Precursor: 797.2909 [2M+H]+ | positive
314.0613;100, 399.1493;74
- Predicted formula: C20H22N4O3S
- Which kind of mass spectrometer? Bruker timsTOF Pro 2
- CE: 40 eV
- CCS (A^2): 284.1
